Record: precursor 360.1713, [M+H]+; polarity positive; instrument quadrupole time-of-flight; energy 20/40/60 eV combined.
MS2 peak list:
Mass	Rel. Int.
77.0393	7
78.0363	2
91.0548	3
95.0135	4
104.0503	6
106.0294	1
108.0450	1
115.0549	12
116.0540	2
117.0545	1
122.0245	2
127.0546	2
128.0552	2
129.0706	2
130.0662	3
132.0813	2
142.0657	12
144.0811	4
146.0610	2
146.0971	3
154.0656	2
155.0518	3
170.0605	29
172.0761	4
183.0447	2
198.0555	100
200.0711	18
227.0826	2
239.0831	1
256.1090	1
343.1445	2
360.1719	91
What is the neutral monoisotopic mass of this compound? 359.1634. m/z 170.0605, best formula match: C11H8NO+. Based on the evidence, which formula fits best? C22H21N3O2. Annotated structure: NC1CN(C(=O)c2ccc(Oc3ccccc3)nc2)CC1c1ccccc1.
